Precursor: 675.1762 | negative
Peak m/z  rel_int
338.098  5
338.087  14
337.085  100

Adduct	[2M-H]-
Neutral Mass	338.0912
Formula	C13H17F3N2O3S
Rdbe	5
Instrument	Bruker timsTOF Pro 2
Collision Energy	20 eV
Ccs	242.2
